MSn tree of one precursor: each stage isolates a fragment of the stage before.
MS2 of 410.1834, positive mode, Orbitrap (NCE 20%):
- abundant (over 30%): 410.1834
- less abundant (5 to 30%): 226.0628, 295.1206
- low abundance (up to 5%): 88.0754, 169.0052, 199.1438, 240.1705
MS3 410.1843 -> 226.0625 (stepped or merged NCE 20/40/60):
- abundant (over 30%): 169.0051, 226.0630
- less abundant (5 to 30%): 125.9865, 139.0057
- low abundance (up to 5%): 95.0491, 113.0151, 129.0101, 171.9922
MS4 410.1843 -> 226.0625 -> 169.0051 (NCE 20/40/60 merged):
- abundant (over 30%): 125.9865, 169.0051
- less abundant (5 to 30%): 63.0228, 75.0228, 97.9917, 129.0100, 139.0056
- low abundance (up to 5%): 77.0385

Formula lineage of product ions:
C20H29ClN3O4+ -(C9H16N2O2)-> C11H13ClNO2+ -(C3H7N)-> C8H6ClO2+
How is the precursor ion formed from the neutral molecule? [M+H]+
Empirical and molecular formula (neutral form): C20H28ClN3O4
In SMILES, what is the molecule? COCCN1CCC(N2CCCN(C(=O)c3cc(Cl)ccc3OC)CC2)C1=O
Any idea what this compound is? 3-[4-(5-CHLORO-2-METHOXYBENZOYL)-1,4-DIAZEPAN-1-YL]-1-(2-METHOXYETHYL)PYRROLIDIN-2-ONE
